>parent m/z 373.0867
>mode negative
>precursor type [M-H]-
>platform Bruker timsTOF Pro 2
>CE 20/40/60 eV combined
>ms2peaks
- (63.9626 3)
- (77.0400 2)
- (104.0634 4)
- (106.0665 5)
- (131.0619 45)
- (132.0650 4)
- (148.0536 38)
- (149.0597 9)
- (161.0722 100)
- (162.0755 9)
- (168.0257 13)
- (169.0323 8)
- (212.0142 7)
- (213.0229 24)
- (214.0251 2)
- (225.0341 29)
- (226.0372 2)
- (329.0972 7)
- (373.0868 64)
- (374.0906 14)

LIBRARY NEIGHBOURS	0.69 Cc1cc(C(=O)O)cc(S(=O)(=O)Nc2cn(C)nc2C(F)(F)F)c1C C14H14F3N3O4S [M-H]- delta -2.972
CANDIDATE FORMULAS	C26H14O3 (-0.8 ppm), C18H18N2O5S (+0.9 ppm), C15H22ClF3O3S (+2.5 ppm), C10H19FN4O8S (+8.6 ppm); 148 CHNOPSFCl formulas within 10 ppm
FORMULA	C18H18N2O5S
PRECURSOR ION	C18H17N2O5S-
NEUTRAL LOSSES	CO2 (carbon dioxide) to 329.0972
SMILES	c12ccccc1N(C)C(=O)CN2S(=O)(=O)c1cc(C(=O)O)cc(C)c1C
NAME	3,4-dimethyl-5-[(4-methyl-3-oxo-1,2,3,4-tetrahydroquinoxalin-1-yl)sulfonyl]benzoic acid
